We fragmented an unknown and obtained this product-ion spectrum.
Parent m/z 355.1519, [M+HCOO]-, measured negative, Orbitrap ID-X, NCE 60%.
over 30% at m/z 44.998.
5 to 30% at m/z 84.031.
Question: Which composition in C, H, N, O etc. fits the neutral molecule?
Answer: C16H18N6O
Question: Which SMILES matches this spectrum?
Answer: Cc1cccc(COc2ccc(CNn3nnnc3N)cc2)c1
Question: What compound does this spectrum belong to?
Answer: N~1~-{4-[(3-methylbenzyl)oxy]benzyl}-1H-tetrazole-1,5-diamine
